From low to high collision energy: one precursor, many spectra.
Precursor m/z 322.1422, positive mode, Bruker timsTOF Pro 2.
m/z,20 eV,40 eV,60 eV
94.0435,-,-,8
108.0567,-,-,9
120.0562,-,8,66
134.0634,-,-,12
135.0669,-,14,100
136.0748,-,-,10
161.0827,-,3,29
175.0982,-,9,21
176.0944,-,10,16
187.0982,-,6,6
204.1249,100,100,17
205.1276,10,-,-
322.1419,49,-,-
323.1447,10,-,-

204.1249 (C10H14N5+) is most intense at low collision energy but is overtaken by 135.0669 (C6H7N4+) at high collision energy.
{"adduct": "[M+H]+", "fragments": "204.1249 C10H14N5+, 176.0944 C8H10N5+, 175.0982 C9H11N4+, 161.0827 C8H9N4+, 135.0669 C6H7N4+, 120.0562 C6H6N3+", "formula": "C16H15N7O", "smiles": "N#Cc1c[nH]c(C(=O)N2CCC(Nc3ccc4nccn4n3)C2)c1"}
